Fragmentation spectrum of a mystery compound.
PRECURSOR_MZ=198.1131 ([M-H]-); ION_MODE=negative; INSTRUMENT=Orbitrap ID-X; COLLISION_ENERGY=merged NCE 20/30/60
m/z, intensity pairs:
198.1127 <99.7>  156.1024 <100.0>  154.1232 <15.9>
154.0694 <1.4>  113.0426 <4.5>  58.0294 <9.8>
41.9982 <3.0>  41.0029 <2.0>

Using [M-H]-, the arithmetic 198.1131 + 1.0073 gives 199.1204 Da for M.
Tolerance 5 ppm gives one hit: C10H17NO3, mass error -2.3 ppm, RDBE 3.
Fragment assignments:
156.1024 C8H14NO2-, loss of ketene (C2H2O)
154.1232 C9H16NO-, loss of carbon dioxide (CO2)
58.0294 C2H4NO-, loss of C8H12O2
41.9982 CNO-, loss of C9H16O2; cyanate
Suggested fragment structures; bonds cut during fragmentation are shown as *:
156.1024 *NC1(C(=O)O)CCCCCC1
154.1232 *C1(NC(C)=O)CCCCCC1
58.0294 *NC(C)=O
The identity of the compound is CC(=O)NC1(C(=O)O)CCCCCC1, formula C10H17NO3.
